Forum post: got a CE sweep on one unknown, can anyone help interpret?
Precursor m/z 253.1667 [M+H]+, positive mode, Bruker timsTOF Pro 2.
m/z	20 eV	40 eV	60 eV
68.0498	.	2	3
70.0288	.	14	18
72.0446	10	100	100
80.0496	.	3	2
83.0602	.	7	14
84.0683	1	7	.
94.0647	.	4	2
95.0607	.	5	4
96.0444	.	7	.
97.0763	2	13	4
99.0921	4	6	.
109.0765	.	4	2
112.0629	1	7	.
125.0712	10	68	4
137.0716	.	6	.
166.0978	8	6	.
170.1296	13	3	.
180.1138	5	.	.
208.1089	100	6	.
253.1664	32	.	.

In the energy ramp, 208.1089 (C10H14N3O2+) starts as the base peak and 72.0446 (C3H6NO+) ends as it.
formula	C12H20N4O2
name	N,N-dimethyl-4-[(5-methyl-1,2-oxazol-3-yl)methyl]piperazine-1-carboxamide
smiles	Cc1cc(CN2CCN(C(=O)N(C)C)CC2)no1
